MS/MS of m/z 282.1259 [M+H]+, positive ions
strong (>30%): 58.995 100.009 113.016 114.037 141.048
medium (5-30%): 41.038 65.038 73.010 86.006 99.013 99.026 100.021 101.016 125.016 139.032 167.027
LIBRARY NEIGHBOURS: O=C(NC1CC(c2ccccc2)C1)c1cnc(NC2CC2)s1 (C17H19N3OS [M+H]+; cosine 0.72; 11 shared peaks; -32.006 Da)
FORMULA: C13H19N3O2S
SMILES: C(=O)(NC(C)C1CCOC1)c1cnc(NC2CC2)s1
INSTRUMENT: Orbitrap ID-X
COLLISION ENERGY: NCE 60%
